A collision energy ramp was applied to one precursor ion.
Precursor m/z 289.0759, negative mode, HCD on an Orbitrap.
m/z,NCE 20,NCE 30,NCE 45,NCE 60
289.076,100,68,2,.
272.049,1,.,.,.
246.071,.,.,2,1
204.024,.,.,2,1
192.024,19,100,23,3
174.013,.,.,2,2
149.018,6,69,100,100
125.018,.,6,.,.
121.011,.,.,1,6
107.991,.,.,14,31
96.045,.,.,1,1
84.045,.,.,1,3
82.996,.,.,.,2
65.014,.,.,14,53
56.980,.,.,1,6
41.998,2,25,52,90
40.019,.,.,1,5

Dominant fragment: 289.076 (C13H13N4O2S-) at low energy, 149.018 (C7H5N2S-) at high energy.
Which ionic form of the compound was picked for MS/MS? [M-H]-. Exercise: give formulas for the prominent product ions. 192.024 C8H6N3OS-; 149.018 C7H5N2S-; 65.014 C3HN2-; 41.998 CNO-. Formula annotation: C13H14N4O2S. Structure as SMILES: c1csc(-c2cc(C(=O)N3CCC(C(N)=O)C3)n[nH]2)c1.
